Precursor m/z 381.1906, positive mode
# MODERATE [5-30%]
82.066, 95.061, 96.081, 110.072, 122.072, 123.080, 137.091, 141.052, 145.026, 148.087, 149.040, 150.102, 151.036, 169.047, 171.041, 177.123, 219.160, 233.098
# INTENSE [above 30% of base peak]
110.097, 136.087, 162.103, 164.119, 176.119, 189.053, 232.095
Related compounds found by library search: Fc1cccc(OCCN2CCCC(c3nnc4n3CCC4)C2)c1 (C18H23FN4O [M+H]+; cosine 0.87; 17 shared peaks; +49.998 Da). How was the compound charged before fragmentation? [M+H]+. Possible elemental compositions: C11H25ClF4N8 (+1.7 ppm), C19H23F3N4O (+2.4 ppm), C13H28ClF3N4O3 (+8.2 ppm), C12H28F3N4O4P (+8.7 ppm); 70 CHNOPSFCl formulas within 10 ppm. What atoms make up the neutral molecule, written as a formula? C19H23F3N4O. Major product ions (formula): 232.095 C11H13F3NO+, 189.053 C9H8F3O+, 169.047 C9H7F2O+, 136.087 C7H10N3+, 110.097 C7H12N+. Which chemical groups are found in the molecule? tertiary amine, benzene ring, piperidine, trifluoromethyl. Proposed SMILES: FC(F)(F)c1ccc(OCCN2CCCC(c3nnc4n3CCC4)C2)cc1. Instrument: Bruker timsTOF Pro 2. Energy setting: 60 eV. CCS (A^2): 260.4.
